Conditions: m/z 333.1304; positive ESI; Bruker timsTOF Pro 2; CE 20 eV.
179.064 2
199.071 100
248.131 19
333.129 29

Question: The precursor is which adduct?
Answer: [M+H]+
Question: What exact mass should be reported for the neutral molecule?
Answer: 332.1219
Question: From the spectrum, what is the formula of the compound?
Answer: C15H17FN6S
Question: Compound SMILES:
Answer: CN(CC1CC(F)CN1Cc1nccs1)c1nccnc1C#N
